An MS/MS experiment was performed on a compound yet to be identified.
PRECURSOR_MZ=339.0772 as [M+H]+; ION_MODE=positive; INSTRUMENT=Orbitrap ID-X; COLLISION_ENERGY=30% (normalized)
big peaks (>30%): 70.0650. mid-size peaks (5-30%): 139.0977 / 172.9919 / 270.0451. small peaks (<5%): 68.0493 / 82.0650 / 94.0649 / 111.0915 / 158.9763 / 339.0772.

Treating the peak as [M+H]+ leaves a neutral of 339.0772 - 1.0073 = 338.0699 Da.
Taking C15H16Cl2N4O from the 58 candidates at 5 ppm (-0.6 ppm error, RDBE 9).
Interpretation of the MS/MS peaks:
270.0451 C13H14Cl2NO+, loss of C2H3N3
172.9919 C8H7Cl2+, loss of C7H10N4O
139.0977 C6H11N4+, loss of C9H6Cl2O
94.0649 C6H8N+, loss of C9H9Cl2N3O
70.0650 C4H8N+, loss of C11H9Cl2N3O; pyrrolinium (proline/pyrrolidine immonium)
Each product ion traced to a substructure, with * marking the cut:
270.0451 *C1CCN(C(=O)CCc2ccc(Cl)c(Cl)c2)C1
172.9919 *CCc1ccc(Cl)c(Cl)c1
139.0977 *N1CCC(n2ccnn2)C1
70.0650 *C1CCN(*)C1
What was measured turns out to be O=C(CCc1ccc(Cl)c(Cl)c1)N1CCC(n2ccnn2)C1, i.e. C15H16Cl2N4O.
